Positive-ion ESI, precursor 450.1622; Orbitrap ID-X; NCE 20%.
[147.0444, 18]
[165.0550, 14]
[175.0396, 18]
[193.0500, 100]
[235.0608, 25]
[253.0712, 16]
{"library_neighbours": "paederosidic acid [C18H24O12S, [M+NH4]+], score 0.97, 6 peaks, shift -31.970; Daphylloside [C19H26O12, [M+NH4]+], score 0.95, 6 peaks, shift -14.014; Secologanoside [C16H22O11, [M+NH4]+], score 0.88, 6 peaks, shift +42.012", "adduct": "[M+NH4]+", "neutral_mass": "432.1268", "candidate_formulas": "C9H22Cl2F4N10O (-1.7 ppm), C15H27F2N2O6PS (-2.7 ppm), C18H24O12 (+3.7 ppm); 122 CHNOPSFCl formulas within 5 ppm", "formula": "C18H24O12", "class": "Terpene glycosides", "np_class": "Terpenoids / Monoterpenoids / Iridoids monoterpenoids", "smiles": "C1(COC(C)=O)=CC(O)C2C(C(=O)O)=COC(OC3OC(CO)C(O)C(O)C3O)C12", "name": "Asperulosidic acid", "reported_from": "Morinda citrifolia, Morinda elliptica, Morinda coreia, Galium mollugo, among others"}
